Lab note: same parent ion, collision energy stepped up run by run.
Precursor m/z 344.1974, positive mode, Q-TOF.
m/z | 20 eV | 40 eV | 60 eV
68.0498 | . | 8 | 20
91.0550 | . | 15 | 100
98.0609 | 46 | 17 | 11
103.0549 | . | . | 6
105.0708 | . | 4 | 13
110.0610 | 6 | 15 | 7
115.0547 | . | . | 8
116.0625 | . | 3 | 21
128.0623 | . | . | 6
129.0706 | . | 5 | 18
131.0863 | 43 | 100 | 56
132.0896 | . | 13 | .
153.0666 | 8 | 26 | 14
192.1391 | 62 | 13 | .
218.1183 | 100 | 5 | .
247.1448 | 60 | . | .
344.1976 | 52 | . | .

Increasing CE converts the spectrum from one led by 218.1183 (C13H16NO2+) to one led by 91.0550 (C7H7+).
{"adduct": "[M+H]+", "fragments": "247.1448 C14H19N2O2+, 218.1183 C13H16NO2+, 192.1391 C12H18NO+, 153.0666 C7H9N2O2+, 131.0863 C10H11+, 129.0706 C10H9+, 116.0625 C9H8+, 110.0610 C6H8NO+", "formula": "C19H25N3O3", "smiles": "Cc1noc(C)c1CNC(=O)N1CCOC(CCc2ccccc2)C1", "name": "N-[(3,5-dimethyl-1,2-oxazol-4-yl)methyl]-2-(2-phenylethyl)morpholine-4-carboxamide"}
